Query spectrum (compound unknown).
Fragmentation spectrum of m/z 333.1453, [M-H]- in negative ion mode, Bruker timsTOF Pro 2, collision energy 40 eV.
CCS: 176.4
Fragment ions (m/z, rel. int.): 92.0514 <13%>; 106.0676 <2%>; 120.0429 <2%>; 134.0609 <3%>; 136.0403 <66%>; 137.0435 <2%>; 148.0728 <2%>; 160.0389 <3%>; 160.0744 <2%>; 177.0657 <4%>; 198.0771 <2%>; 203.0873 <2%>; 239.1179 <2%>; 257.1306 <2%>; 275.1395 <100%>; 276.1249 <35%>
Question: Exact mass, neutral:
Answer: 334.1529
Question: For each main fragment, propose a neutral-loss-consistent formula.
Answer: 276.1249 C15H18NO4-, 275.1395 C15H19N2O3-, 136.0403 C7H6NO2-
Question: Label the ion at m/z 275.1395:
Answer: C15H19N2O3-
Question: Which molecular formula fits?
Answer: C17H22N2O5
Question: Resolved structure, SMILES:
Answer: c1cc(OCC(N)=O)cc(C(=O)N2CCOC3(CCCOC3)C2)c1
